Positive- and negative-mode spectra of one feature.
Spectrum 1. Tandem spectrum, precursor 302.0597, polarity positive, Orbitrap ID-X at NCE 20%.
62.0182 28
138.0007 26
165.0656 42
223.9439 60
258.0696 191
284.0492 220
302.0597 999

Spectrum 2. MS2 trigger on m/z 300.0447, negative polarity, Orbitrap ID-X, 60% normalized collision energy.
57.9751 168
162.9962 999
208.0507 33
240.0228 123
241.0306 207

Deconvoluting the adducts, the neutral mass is 301.0524 from 302.0597 as [M+H]+, 301.0520 from 300.0447 as [M-H]-.
- Elemental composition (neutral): C14H11N3O3S
- Which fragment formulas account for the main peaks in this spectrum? from the [M+H]+ precursor, 284.0492 C14H10N3O2S+, 258.0696 C13H12N3OS+
- Candidate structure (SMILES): COc1ccc2nc(Sc3ncccc3C(=O)O)[nH]c2c1
- What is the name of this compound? 2-[(6-methoxy-1H-1,3-benzodiazol-2-yl)sulfanyl]pyridine-3-carboxylic acid
